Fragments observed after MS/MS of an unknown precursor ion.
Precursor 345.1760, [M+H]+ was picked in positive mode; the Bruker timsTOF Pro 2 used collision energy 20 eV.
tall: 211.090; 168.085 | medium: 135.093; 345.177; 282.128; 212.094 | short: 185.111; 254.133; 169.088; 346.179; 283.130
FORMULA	C15H25FN4O2S
SMILES	C(=O)(NC(C)C(=O)NCCF)NC(C)c1nc(C(C)(C)C)cs1
